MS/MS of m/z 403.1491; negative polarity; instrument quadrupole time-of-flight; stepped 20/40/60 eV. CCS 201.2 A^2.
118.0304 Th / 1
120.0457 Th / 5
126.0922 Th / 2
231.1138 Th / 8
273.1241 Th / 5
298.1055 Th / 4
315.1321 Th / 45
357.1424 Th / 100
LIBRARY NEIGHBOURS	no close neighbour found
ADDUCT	[M+HCOO]-
FORMULA	C17H21F3N2O3
FRAGMENTS	357.1424 C17H20F3N2O3-, 315.1321 C15H18F3N2O2-, 298.1055 C15H15F3NO2-, 273.1241 C15H17N2O3-, 231.1138 C13H15N2O2-, 120.0457 C7H6NO-
SMILES	CC(=O)N1CCC(C(=O)NCc2ccc(OCC(F)(F)F)cc2)CC1
NAME	1-acetyl-N-{[4-(2,2,2-trifluoroethoxy)phenyl]methyl}piperidine-4-carboxamide
